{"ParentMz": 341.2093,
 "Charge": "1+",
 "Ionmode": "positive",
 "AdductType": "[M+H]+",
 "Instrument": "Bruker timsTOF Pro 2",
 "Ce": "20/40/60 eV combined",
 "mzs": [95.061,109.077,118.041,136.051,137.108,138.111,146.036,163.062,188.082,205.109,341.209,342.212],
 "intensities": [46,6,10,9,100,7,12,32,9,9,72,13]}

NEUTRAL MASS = 340.2012
FORMULA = C18H24N6O
RDBE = 10
GROUPS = amide; pyridine; pyrazole
NAME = N-[2-methyl-1-(1-methyl-1H-pyrazol-4-yl)propyl]-1-(propan-2-yl)-1H-pyrazolo[3,4-b]pyridine-5-carboxamide
SMILES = CC(C)C(NC(=O)c1cnc2c(cnn2C(C)C)c1)c1cnn(C)c1
